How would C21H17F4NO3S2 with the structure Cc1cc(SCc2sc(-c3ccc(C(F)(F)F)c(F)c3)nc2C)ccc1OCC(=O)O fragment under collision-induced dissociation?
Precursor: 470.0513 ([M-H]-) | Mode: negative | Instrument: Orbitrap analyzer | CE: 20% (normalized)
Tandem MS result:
138.014 100 C7H6OS-
196.020 2
412.044 52 C19H14F4NOS2-
470.050 19 C21H16F4NO3S2-
